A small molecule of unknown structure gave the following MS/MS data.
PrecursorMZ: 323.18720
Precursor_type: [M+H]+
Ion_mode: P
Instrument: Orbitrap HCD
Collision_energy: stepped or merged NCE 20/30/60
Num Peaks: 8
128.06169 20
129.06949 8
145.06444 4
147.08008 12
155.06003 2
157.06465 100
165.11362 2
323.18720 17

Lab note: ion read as [M+H]+, so M = 323.18720 - 1.0073 = 322.1799 Da.
Accurate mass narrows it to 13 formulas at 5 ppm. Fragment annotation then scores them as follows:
C11H24ClFN8 +0.9 ppm, 92%
C19H22N4O +1.7 ppm, 100%
C16H23FN4O2 -1.8 ppm, 99%
C9H20F2N10O +3.0 ppm, 100%
C17H27N2O2P -3.4 ppm, 99%
Rather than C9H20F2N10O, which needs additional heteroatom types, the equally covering C19H22N4O is selected (+1.7 ppm, RDBE 11).
Fragment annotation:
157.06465 C11H9O+, loss of C8H14N4
145.06444 C10H9O+, loss of C9H14N4
129.06949 C10H9+, loss of C9H14N4O
128.06169 C10H8+, loss of C9H15N4O
Fragment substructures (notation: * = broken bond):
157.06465 *C(=O)c1ccc2c(c1)CCC=C2
129.06949 *c1ccc2c(c1)CCC=C2
128.06169 *c1ccc2c(c1)CCC=C2
Confirmed: Cn1cnnc1C1CCN(C(=O)c2ccc3c(c2)CCC=C3)CC1 (C19H22N4O).
